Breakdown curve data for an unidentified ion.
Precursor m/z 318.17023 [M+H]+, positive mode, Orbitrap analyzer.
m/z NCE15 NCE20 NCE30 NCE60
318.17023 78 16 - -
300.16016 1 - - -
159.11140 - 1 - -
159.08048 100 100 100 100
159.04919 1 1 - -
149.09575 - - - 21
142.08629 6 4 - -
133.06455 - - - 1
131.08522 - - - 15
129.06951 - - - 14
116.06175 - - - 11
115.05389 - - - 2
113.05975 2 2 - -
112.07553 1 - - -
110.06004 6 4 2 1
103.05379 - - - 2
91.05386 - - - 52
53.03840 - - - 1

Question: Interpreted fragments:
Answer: 159.08048 C11H11O+, 131.08522 C10H11+, 129.06951 C10H9+, 116.06175 C9H8+, 91.05386 C7H7+
Question: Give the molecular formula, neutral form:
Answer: C18H23NO4
Question: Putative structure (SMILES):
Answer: COCC1(C(=O)O)CCN(C(=O)c2ccc3c(c2)CCCC3)C1
